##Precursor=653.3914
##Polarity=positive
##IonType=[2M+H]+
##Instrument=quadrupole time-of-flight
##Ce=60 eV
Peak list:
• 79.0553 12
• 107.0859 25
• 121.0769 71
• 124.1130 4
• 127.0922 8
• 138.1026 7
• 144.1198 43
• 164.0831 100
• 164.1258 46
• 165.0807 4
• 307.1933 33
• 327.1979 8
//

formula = C16H24F2N4O
smiles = O=C(NCCC1CCC(F)(F)CC1)NC1CCc2cn[nH]c2C1
name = 1-[2-(4,4-difluorocyclohexyl)ethyl]-3-(4,5,6,7-tetrahydro-1H-indazol-6-yl)urea
